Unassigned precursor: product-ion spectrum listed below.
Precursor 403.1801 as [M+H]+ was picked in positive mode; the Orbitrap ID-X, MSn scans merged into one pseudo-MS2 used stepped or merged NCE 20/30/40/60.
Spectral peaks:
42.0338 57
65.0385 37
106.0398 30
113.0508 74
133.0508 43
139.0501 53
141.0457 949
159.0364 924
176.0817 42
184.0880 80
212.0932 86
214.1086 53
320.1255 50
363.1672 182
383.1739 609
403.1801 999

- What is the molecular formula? C18H20F2N8O
- What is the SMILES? Cn1cc(C(=O)N2CC3CN(c4ncnc5c4ncn5C)CC3C2)c(C(F)F)n1
